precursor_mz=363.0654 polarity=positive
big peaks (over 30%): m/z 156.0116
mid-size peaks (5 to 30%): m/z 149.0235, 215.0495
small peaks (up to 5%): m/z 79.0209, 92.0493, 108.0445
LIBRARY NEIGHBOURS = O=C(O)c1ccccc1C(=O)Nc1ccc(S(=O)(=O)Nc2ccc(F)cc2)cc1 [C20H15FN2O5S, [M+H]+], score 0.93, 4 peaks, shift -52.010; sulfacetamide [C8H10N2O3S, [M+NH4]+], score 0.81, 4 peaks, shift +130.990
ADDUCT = [M+H]+
FORMULA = C16H14N2O6S
FRAGMENTS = 156.0116 C6H6NO2S+; 149.0235 C8H5O3+
CLASS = Benzenoids > Benzene and substituted derivatives > Anilides
NAME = Phthalylsulfacetamide
SMILES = c1cc(S(=O)(=O)NC(C)=O)ccc1NC(=O)c1ccccc1C(=O)O
INSTRUMENT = Orbitrap ID-X
COLLISION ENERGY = 20% (normalized)
